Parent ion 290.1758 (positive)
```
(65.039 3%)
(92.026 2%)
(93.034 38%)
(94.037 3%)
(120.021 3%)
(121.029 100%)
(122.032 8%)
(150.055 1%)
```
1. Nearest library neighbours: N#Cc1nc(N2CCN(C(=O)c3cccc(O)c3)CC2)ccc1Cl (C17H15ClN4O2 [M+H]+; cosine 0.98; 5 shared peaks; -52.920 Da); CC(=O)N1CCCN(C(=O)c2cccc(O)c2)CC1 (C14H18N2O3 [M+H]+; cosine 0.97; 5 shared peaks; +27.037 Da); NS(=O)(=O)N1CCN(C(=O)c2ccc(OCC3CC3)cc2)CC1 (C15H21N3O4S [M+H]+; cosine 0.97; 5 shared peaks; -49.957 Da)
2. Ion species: [M+H]+
3. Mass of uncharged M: 289.1678
4. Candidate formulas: C17H23NO3 (+2.5 ppm), C12H24ClN5O (+5.5 ppm), C15H20FN5 (-6.1 ppm), C12H23F4NO2 (+7.0 ppm), C14H27NO3S (-9.1 ppm); 11 CHNOPSFCl formulas within 10 ppm
5. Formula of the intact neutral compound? C17H23NO3
6. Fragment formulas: 121.029 C7H5O2+; 120.021 C7H4O2+; 93.034 C6H5O+
7. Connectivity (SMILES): CC(C)=CCOc1cccc(C(=O)NCC2CCOC2)c1
8. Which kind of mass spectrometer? Bruker timsTOF Pro 2
9. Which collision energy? 40 eV
10. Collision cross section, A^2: 177.3
